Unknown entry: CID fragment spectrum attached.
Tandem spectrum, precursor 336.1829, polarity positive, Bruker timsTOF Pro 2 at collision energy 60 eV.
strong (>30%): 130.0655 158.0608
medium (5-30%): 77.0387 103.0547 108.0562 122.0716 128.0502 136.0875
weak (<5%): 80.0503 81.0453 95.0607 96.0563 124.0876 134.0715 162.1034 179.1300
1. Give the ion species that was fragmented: [M+H]+
2. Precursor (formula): C19H22N5O+
3. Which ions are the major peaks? 158.0608 C10H8NO+, 136.0875 C7H10N3+, 130.0655 C9H8N+, 122.0716 C6H8N3+, 108.0562 C5H6N3+
4. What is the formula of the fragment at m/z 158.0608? C10H8NO+
5. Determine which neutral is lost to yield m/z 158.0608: C9H14N4
6. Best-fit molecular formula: C19H21N5O
7. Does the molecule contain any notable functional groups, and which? amide; aniline nitrogen; benzene ring; indole
8. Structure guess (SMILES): Cc1[nH]c2ccccc2c1C(=O)N1CCCN(c2cccnn2)CC1
9. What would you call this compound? 2-methyl-3-[4-(pyridazin-3-yl)-1,4-diazepane-1-carbonyl]-1H-indole
